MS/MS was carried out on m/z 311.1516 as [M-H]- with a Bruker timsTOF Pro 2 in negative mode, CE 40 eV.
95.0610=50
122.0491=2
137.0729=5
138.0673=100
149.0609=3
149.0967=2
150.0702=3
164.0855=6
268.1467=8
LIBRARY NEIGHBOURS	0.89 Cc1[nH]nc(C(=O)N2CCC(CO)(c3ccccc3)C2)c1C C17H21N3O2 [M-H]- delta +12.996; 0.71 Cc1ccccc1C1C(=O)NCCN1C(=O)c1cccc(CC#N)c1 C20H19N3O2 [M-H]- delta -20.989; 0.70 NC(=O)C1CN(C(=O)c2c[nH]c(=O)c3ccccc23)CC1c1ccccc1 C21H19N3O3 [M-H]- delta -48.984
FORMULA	C17H20N4O2
FRAGMENTS	268.1467 C16H18N3O-; 138.0673 C6H8N3O-; 137.0729 C7H9N2O-; 95.0610 C5H7N2-
NEUTRAL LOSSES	CHNO (isocyanic acid) to 268.1467
SMILES	CCc1cc(C(=O)N2CCC(C(N)=O)(c3ccccc3)C2)[nH]n1
NAME	1-(3-ethyl-1H-pyrazole-5-carbonyl)-3-phenylpyrrolidine-3-carboxamide
